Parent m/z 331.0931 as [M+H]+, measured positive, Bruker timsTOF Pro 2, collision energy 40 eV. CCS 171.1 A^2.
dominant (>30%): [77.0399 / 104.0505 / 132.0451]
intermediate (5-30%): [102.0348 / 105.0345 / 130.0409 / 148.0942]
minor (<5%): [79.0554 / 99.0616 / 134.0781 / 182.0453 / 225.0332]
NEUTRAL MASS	330.0850
PRECURSOR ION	C14H17F2N2O3S+
FRAGMENTS	134.0781 C6H10F2N+; 99.0616 C6H8F+
FORMULA	C14H16F2N2O3S
RDBE	7
GROUPS	sulfonamide, benzene ring, piperidine
NAME	3-{[(4,4-difluoro-3-methylpiperidin-1-yl)sulfonyl]methyl}-1,2-benzoxazole
SMILES	CC1CN(S(=O)(=O)Cc2noc3ccccc23)CCC1(F)F
